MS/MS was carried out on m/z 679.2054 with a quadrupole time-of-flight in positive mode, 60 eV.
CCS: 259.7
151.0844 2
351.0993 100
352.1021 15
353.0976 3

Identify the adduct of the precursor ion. [2M+Na]+
Which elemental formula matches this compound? C14H20N2O5S
Give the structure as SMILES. CCCCN(CC(N)=O)S(=O)(=O)c1ccc2c(c1)OCCO2
